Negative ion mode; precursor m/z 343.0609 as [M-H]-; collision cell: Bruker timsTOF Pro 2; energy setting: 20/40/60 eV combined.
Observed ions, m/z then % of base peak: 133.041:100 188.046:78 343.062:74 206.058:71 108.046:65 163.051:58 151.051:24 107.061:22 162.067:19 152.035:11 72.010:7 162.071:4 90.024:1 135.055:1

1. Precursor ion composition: C16H12ClN4O3-
2. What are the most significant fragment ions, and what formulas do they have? 163.051 C8H7N2O2-; 133.041 C7H5N2O-; 108.046 C6H6NO-
3. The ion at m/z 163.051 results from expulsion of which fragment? C8H5ClN2O
4. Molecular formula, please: C16H13ClN4O3
5. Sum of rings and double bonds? 12
6. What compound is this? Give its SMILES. Cc1ccc(C(=O)NCc2nc(-c3ccc(Cl)cc3)no2)c(=O)[nH]1
